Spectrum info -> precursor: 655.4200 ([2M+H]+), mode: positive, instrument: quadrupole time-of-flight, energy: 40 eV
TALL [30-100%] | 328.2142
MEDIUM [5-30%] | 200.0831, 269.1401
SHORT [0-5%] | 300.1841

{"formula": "C18H25N5O", "fragments": "328.2142 C18H26N5O+; 269.1401 C15H17N4O+; 200.0831 C11H10N3O+", "rdbe": "9", "smiles": "N(c1cccc(C(=O)N2CCC(N(C)CC)C2)c1)c1cnn(C)c1"}
